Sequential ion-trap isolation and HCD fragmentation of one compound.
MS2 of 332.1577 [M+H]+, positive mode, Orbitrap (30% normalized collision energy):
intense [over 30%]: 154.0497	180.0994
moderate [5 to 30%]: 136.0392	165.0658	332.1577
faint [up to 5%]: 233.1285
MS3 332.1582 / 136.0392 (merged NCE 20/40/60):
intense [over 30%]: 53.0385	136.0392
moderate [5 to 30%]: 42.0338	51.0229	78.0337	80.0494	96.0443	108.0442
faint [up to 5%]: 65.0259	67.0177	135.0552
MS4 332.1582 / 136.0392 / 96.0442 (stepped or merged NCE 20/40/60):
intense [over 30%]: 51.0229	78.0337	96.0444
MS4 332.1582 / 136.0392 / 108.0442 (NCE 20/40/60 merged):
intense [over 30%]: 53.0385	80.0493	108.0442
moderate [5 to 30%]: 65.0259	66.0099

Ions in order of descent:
C15H21F3N3O2+, minus C8H15F3N2 gives C7H6NO2+, minus C2O gives C5H6NO+
C15H21F3N3O2+, minus C8H15F3N2 gives C7H6NO2+, minus CO gives C6H6NO+
- what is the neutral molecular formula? C15H20F3N3O2
- Structure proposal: Cn1cccc(C(=O)NCC2CCN(CC(F)(F)F)CC2)c1=O
